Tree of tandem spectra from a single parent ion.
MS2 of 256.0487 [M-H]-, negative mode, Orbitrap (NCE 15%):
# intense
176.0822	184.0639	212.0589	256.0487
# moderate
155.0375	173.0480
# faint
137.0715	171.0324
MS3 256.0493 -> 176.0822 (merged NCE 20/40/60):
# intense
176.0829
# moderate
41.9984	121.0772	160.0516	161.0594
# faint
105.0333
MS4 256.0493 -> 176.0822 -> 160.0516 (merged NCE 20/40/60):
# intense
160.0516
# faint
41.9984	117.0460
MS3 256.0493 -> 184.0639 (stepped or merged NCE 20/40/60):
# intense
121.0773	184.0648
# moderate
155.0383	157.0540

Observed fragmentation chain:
C10H11ClN3O3- -(CHClO2)-> C9H10N3O- -(CH4)-> C8H6N3O-
C10H11ClN3O3- -(C2O3)-> C8H11ClN3-
1. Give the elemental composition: C10H12ClN3O3
2. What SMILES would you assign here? CC(C)c1ncc(Cl)c(C(=O)NCC(=O)O)n1
